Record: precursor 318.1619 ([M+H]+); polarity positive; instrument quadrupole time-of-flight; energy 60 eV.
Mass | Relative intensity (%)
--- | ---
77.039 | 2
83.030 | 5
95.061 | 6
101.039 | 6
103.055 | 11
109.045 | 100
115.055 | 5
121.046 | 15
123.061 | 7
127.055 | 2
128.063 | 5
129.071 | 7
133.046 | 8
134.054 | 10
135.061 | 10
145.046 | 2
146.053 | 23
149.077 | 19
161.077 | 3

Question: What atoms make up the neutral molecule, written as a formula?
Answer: C17H20FN3O2
Question: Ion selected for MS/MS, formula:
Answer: C17H21FN3O2+
Question: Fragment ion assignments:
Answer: 149.077 C10H10F+; 146.053 C10H7F+; 109.045 C7H6F+
Question: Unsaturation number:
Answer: 9
Question: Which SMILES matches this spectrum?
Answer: O=C(NCCc1cn[nH]c1)C1(c2cccc(F)c2)CCOCC1
Question: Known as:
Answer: 4-(3-fluorophenyl)-N-[2-(1H-pyrazol-4-yl)ethyl]oxane-4-carboxamide
